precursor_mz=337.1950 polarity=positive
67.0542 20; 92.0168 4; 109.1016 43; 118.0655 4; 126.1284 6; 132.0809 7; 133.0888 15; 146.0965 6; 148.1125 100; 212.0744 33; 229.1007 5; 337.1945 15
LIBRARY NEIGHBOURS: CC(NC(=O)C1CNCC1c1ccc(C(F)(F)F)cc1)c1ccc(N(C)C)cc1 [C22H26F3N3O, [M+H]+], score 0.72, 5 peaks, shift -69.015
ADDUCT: [M+H]+
CANDIDATE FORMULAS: C18H28N2O2S (+1.7 ppm), C10H24N8O5 (+2.3 ppm), C15H24N6O3 (-9.7 ppm); 32 CHNOPSFCl formulas within 10 ppm
FORMULA: C18H28N2O2S
SMILES: CC(NC1CCC12CCCC2)c1ccc(S(=O)(=O)N(C)C)cc1
INSTRUMENT: Bruker timsTOF Pro 2
COLLISION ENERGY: 20/40/60 eV combined
CCS: 190.5
